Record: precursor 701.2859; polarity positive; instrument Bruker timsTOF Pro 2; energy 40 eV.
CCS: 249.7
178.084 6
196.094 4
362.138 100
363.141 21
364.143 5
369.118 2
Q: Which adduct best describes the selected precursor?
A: [2M+Na]+
Q: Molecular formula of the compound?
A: C17H22FNO5
Q: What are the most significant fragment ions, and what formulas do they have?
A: 196.094 C8H15NNaO3+; 178.084 C8H13NNaO2+
Q: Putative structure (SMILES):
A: COc1ccc(CC(=O)N(CCC(=O)O)CC2CCCO2)cc1F
Q: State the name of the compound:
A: 3-[2-(3-fluoro-4-methoxyphenyl)-N-[(oxolan-2-yl)methyl]acetamido]propanoic acid
